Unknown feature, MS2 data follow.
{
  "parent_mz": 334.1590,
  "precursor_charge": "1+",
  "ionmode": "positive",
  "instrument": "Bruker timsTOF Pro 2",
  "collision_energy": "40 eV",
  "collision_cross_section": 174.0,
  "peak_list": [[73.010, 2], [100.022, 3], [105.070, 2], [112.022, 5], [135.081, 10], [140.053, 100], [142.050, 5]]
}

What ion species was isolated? [M+H]+. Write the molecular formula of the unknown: C17H23N3O2S. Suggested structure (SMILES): N(CCc1ccccc1OC)C(=O)NC(CC)c1nc(C)cs1.
